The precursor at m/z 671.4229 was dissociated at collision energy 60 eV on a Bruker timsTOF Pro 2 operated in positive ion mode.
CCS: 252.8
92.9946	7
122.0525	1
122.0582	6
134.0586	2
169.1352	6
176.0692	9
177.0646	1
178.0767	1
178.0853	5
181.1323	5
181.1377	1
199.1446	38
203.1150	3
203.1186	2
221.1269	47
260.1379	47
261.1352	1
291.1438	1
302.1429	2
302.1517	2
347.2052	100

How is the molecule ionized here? [2M+Na]+
Q: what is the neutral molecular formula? C16H28N4O3
Proposed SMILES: C(c1nc(CC(C)C)no1)N1CCCC(O)(CC(=O)N(C)C)C1
